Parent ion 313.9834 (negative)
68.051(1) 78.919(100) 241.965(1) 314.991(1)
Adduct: [M-H]-
Formula: C12H11BrFNO3
Precursor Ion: C12H10BrFNO3-
Fragments: 78.919 Br-
Smiles: O=C(NC1CC(C(=O)O)C1)c1cc(F)cc(Br)c1
Instrument: Bruker timsTOF Pro 2
Collision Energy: 40 eV
Ccs: 162.7
